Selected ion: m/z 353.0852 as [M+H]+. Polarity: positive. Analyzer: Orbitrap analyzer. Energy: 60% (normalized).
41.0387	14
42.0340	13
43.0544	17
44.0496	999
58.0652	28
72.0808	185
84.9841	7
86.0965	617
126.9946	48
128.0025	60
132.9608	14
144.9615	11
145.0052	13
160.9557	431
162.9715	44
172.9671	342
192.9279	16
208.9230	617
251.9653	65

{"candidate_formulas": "C14H22Cl2N2O2S (+0.1 ppm), C17H17FO5S (-0.4 ppm), C11H15F6N2O2P (+1.1 ppm), C18H19ClFO2P (-4.5 ppm); 65 CHNOPSFCl formulas within 5 ppm", "formula": "C14H22Cl2N2O2S", "rdbe": "4", "smiles": "N(CCN(C(C)C)S(=O)(=O)c1ccc(Cl)cc1Cl)C(C)C"}
